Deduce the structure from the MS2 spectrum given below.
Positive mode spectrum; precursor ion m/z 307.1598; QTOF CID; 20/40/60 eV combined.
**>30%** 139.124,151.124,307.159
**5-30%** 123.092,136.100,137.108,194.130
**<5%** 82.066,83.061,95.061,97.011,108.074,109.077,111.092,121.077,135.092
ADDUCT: [M+H]+
FORMULA: C15H22N4OS
GROUPS: urea, thiophene, pyrazole
SMILES: c1csc(CNC(=O)NCc2c(CC)nn(C)c2CC)c1
NAME: 3-[(3,5-diethyl-1-methyl-1H-pyrazol-4-yl)methyl]-1-[(thiophen-2-yl)methyl]urea
